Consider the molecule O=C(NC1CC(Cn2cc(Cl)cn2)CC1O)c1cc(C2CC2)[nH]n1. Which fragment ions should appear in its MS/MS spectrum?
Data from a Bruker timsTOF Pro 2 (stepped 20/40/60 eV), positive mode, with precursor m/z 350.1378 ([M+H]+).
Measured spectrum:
**S, 30-100%** 350.138 [C16H21ClN5O2+], 332.127 [C16H19ClN5O+], 181.054 [C9H10ClN2+], 135.056 [C7H7N2O+], 79.055 [C6H7+], 77.040 [C6H5+]
**M, 5-30%** 248.140 [C13H18N3O2+], 230.130 [C13H16N3O+], 199.064 [C9H12ClN2O+], 152.083, 103.006 [C3H4ClN2+], 96.081 [C6H10N+]
CCS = 186.4
